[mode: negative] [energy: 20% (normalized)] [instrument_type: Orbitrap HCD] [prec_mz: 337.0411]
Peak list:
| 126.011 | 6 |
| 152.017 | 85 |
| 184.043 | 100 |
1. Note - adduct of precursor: [M-H]-
2. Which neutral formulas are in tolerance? C14H17Cl2FO4 (-1.2 ppm), C8H18Cl2FN4O3P (+1.8 ppm), C15H15ClN2O3S (-2.4 ppm); 62 CHNOPSFCl formulas within 5 ppm
3. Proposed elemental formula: C15H15ClN2O3S
4. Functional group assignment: ester, methoxy, urea, benzene ring, thiophene, aryl chloride
5. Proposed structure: COC(=O)c1c(NC(=O)Nc2cccc(Cl)c2)sc(C)c1C
